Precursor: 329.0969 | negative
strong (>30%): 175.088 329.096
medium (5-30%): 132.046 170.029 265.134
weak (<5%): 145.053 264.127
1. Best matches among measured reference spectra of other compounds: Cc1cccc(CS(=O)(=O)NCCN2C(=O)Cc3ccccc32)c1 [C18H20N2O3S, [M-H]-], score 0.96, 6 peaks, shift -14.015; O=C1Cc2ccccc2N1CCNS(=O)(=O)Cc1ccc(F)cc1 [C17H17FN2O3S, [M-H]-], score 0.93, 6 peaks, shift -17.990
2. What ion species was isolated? [M-H]-
3. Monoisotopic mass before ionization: 330.1038
4. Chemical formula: C17H18N2O3S
5. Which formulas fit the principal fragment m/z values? 175.088 C10H11N2O-, 170.029 C7H8NO2S-, 132.046 C8H6NO-
6. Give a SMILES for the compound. O=C1Cc2ccccc2N1CCNS(=O)(=O)Cc1ccccc1
7. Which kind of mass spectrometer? Bruker timsTOF Pro 2
8. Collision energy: 20 eV
9. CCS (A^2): 168.0
